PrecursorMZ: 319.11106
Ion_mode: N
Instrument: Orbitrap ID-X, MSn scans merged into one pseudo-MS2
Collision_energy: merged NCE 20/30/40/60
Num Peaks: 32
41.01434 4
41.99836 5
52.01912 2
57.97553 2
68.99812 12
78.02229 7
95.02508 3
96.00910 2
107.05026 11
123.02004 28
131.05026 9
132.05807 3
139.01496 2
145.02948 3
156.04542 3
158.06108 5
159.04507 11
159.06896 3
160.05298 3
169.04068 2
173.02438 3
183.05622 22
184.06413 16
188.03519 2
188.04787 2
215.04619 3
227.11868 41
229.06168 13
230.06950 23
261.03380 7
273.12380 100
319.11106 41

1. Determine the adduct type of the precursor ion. [M-H]-
2. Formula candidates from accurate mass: C13H18F2N2O5 (-0.1 ppm), C9H23ClFN4O3P (+0.9 ppm), C17H21O4P (+1.8 ppm), C16H20N2O3S (-3.5 ppm), C14H19F3N2OS (+4.1 ppm); 28 CHNOPSFCl formulas within 5 ppm
3. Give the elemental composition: C16H20N2O3S
4. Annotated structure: CCCOc1ccc(Cc2c(O)nc(SC)[nH]c2=O)cc1C
